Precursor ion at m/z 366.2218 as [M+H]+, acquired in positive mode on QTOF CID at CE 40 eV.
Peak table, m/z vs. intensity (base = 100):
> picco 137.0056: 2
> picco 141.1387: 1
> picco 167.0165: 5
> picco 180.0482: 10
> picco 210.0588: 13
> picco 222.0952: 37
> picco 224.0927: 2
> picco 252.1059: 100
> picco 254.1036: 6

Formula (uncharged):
C19H31N3O2S
Which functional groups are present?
amide; tertiary amine; piperazine; thiophene
What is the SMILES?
CCCN(CCN1CCN(CC)CC1)C(=O)c1cc2c(s1)CCOC2
